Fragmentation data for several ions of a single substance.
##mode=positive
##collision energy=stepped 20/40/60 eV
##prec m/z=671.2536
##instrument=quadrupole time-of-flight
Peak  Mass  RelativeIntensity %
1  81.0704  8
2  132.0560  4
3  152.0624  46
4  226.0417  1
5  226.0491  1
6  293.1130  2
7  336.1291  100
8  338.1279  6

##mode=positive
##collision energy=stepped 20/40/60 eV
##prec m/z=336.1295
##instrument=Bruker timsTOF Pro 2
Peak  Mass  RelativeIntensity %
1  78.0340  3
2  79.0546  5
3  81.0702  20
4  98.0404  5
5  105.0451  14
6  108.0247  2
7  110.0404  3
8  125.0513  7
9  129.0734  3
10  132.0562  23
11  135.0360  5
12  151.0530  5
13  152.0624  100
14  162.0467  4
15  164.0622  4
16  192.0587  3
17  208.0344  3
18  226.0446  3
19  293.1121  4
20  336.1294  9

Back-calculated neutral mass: 335.1232 from 671.2536 as [2M+H]+; 335.1222 from 336.1295 as [M+H]+.
1. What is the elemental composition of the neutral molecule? C15H18FN5OS
2. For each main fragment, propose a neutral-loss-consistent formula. from the [2M+H]+ precursor, 336.1291 C15H19FN5OS+; 81.0704 C6H9+
3. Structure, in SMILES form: O=C(CSCC1CCCC1)Nc1cc(-n2cnnn2)ccc1F
